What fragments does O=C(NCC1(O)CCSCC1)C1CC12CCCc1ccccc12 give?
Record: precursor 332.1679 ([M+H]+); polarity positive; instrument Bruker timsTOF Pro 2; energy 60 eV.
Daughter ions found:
157.065:100[C11H9O+] 129.070:38[C10H9+] 128.062:33[C10H8+] 152.063:25[C12H8+] 167.087:17[C13H11+] 165.070:17[C13H9+] 144.058:15[C10H8O+] 79.054:12[C6H7+]
